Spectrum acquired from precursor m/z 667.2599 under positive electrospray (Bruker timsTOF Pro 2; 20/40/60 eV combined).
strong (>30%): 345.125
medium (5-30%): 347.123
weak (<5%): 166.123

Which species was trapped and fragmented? [2M+Na]+. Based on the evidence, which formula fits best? C16H22N2O3S. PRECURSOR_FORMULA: C32H44N4NaO6S2+. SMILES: O=C(NCCS(=O)(=O)Nc1ccccc1)C1C2CCCCC21.
